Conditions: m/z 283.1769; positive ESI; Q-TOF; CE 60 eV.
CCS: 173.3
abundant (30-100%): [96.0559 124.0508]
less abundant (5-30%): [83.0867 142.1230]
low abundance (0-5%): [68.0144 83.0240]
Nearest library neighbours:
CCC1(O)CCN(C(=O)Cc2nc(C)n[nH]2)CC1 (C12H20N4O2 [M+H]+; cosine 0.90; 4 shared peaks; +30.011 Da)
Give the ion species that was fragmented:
[M+H]+
Candidate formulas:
C13H22N4O3 (+1.5 ppm), C10H23FN4O4 (-2.5 ppm), C11H19FN8 (-7.3 ppm), C13H25ClF2N2 (+7.8 ppm); 10 CHNOPSFCl formulas within 10 ppm
What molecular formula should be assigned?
C13H22N4O3
Key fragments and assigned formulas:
142.1230 C8H16NO+; 124.0508 C5H6N3O+; 96.0559 C4H6N3+; 83.0867 C6H11+; 68.0144 C3H2NO+
Groups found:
carboxylic acid, amide
What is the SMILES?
Cc1n[nH]c(CC(=O)NCC(CC(=O)O)CC(C)C)n1
Compound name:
(3S)-5-methyl-3-{[2-(3-methyl-1H-1,2,4-triazol-5-yl)acetamido]methyl}hexanoic acid
